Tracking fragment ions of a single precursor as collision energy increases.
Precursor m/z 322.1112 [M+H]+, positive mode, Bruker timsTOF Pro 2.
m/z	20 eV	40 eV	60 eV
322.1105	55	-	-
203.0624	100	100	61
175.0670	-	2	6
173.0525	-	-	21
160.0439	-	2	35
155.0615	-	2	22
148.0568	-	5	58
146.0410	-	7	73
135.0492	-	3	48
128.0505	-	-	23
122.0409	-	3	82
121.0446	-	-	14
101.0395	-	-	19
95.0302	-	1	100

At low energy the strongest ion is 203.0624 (C11H8FN2O+), but at high energy 95.0302 (C6H4F+) outgrows it.
{"fragments": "203.0624 C11H8FN2O+; 173.0525 C10H6FN2+; 160.0439 C9H5FN2+; 146.0410 C9H5FN+; 95.0302 C6H4F+", "formula": "C17H12FN5O", "smiles": "Cc1cn(-c2ccc(F)cc2)nc1C(=O)Nc1ccncc1C#N"}
